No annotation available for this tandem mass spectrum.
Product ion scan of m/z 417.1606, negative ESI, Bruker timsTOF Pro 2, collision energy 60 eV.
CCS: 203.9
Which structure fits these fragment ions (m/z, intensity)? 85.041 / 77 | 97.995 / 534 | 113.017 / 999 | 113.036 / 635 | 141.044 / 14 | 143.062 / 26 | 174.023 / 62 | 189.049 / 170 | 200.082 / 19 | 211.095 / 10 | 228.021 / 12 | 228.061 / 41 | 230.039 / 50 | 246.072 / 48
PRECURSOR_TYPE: [M+HCOO]-. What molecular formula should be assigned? C19H24N4O2S. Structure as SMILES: C(=C)(C)CCN(CC(=O)NC)C(=O)c1cccc(-n2ccnc2SC)c1.
